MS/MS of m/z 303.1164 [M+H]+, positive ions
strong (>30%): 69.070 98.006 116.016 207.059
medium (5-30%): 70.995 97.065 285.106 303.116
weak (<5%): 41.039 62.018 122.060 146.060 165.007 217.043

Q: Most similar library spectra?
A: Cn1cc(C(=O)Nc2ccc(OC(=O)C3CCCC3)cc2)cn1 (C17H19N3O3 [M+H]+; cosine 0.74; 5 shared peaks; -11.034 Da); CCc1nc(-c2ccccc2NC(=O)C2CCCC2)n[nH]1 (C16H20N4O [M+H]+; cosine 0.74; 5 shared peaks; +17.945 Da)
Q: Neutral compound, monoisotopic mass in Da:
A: 302.1089
Q: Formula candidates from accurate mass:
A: C16H18N2O2S (+0.7 ppm), C15H20ClFO3 (+2.1 ppm), C14H20FO4P (+2.6 ppm), C14H23O3PS (-4.7 ppm), C10H21Cl2FN4O (+4.9 ppm); 23 CHNOPSFCl formulas within 5 ppm
Q: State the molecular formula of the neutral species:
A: C16H18N2O2S
Q: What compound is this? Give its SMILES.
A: O=C(Nc1cccc(OCc2cscn2)c1)C1CCCC1
Q: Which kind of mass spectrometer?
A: Orbitrap ID-X
Q: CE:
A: NCE 30%
